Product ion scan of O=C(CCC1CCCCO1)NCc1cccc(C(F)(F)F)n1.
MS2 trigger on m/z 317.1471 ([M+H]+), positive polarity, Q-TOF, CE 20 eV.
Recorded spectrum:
(81.0711,4%) | (95.0867,5%) | (97.0657,7%) | (123.0813,17%) | (141.0919,100%) | (177.0646,16%) | (299.1371,4%) | (317.1477,39%)
Collision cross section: 172.8
